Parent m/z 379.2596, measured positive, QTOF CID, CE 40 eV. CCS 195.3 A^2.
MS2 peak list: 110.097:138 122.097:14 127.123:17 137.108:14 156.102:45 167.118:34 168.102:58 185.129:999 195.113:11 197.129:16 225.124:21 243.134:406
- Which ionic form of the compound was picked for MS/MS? [M+H]+
- Predicted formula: C21H34N2O4
- Can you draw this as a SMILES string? O(CC(=O)N1CC2CCCN(C(=O)COC3CCCC3)C2C1)C1CCCC1
